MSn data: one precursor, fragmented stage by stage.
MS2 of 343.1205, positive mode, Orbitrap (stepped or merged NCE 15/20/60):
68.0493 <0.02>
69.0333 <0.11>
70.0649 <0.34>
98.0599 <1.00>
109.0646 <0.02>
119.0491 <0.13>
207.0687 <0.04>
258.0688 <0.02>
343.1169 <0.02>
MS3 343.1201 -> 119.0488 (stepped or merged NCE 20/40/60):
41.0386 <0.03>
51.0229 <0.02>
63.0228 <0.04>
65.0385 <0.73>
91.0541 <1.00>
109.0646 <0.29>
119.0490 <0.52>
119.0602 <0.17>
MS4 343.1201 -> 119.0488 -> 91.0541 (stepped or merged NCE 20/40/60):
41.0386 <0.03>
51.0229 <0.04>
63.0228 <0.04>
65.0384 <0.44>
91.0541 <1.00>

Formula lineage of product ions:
C19H20ClN2O2+ -(C11H13ClN2O)-> C8H7O+ -(CO)-> C7H7+
How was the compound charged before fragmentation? [M+H]+. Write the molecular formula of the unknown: C19H19ClN2O2. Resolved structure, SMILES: C1CCN(CN(C(=O)c2cccc(C)c2)c2cccc(Cl)c2)C1=O.
